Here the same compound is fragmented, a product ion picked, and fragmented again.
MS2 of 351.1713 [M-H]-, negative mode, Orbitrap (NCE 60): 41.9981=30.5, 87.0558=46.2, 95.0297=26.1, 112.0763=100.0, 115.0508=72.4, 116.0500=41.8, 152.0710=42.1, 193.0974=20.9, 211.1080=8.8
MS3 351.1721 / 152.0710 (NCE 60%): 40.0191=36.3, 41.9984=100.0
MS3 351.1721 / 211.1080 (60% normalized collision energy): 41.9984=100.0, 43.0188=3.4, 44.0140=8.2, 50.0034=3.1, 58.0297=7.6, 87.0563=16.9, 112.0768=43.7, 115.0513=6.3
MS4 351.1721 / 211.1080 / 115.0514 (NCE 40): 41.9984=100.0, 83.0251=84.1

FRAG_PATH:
C18H24FN2O4-, minus C10H14FNO2 gives C8H10NO2-
C18H24FN2O4-, minus C8H9FO gives C10H15N2O3-, minus C6H8O gives C4H7N2O2-
- Empirical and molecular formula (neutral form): C18H25FN2O4
- SMILES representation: CC(O)C(NC(=O)C1CCCC1)C(=O)NCC(O)c1ccccc1F
